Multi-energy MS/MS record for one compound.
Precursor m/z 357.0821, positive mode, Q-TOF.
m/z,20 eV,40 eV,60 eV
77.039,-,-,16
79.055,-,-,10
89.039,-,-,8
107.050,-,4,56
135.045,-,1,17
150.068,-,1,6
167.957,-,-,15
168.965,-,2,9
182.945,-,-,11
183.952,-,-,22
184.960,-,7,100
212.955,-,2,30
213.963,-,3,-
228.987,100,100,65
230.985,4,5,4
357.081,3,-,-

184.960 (C7H6BrO+) becomes the base peak at high energy, while 228.987 (C9H10BrO2+) holds that role at low energy.
{"adduct": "[M+H]+", "formula": "C15H21BrN2O3", "smiles": "COc1cc(Br)c(CNC2CCCCNC2=O)cc1OC", "name": "3-{[(2-bromo-4,5-dimethoxyphenyl)methyl]amino}azepan-2-one"}
